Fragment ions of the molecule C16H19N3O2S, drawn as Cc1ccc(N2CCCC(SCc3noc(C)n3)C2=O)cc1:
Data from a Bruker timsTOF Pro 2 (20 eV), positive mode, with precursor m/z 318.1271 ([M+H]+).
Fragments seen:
intense, over 30%: 318.128 [C16H20N3O2S+] 220.080 [C12H14NOS+] 192.085 [C11H14NS+] 189.116 [C12H15NO+]
moderate, 5 to 30%: 99.056 [C4H7N2O+] 259.090 [C14H15N2OS+] 188.108 [C12H14NO+] 234.095 [C13H16NOS+] 232.089 [C12H14N3S+] 158.097 [C11H12N+] 222.081 206.108
faint, up to 5%: 120.081 [C8H10N+] 160.113 [C11H14N+] 194.080
Collision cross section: 172.7
